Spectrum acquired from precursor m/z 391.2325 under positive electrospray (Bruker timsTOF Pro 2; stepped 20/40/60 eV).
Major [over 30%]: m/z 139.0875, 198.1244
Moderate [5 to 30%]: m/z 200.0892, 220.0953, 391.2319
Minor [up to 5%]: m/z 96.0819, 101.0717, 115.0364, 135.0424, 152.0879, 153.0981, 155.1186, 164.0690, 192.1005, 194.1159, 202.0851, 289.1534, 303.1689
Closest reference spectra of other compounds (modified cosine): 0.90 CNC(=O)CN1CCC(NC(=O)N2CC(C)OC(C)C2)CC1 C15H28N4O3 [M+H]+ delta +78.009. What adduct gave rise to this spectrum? [M+H]+. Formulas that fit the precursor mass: C19H33F2N2O2P (+1.2 ppm), C18H29F3N4O2 (+2.5 ppm), C18H35ClN4OS (+8.2 ppm), C10H31FN10O3S (-8.5 ppm); 53 CHNOPSFCl formulas within 10 ppm. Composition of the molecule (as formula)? C18H29F3N4O2. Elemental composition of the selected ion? C18H30F3N4O2+. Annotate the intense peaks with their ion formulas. 220.0953 C10H13F3NO+, 198.1244 C9H16N3O2+, 194.1159 C9H15F3N+, 192.1005 C9H13F3N+, 96.0819 C6H10N+. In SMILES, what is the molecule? CNC(=O)CN1CCC(NC(=O)N2CCC(C(F)(F)F)C3(CCC3)C2)CC1. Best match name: N-{1-[(methylcarbamoyl)methyl]piperidin-4-yl}-9-(trifluoromethyl)-6-azaspiro[3.5]nonane-6-carboxamide.
